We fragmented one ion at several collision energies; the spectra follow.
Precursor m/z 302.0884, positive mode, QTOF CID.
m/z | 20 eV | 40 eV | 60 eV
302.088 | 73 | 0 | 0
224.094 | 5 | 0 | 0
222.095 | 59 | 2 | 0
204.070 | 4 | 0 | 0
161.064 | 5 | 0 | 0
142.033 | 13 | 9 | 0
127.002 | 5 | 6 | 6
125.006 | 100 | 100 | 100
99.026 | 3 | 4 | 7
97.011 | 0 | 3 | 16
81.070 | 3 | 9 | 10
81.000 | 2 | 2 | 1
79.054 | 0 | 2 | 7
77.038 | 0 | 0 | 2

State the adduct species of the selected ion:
[M+H]+
Peak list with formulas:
222.095 C12H16NOS+; 142.033 C6H8NOS+; 125.006 C6H5OS+; 97.011 C5H5S+
Which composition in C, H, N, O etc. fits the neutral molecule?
C13H19NO3S2
Predicted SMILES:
Cc1ccc(C(=O)NC2CCCC(S(C)(=O)=O)C2)s1
